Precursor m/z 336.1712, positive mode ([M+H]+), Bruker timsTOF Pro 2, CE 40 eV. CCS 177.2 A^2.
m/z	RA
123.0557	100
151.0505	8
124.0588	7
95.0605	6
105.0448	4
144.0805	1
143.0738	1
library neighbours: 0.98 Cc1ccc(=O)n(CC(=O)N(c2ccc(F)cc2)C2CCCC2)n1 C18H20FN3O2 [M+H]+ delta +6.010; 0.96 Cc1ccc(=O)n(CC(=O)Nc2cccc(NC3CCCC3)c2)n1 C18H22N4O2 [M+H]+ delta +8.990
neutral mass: 335.1634
formula: C20H21N3O2
rdbe: 12
smiles: C(C)CN(C(=O)Cn1nc(C)ccc1=O)c1cccc2ccccc12
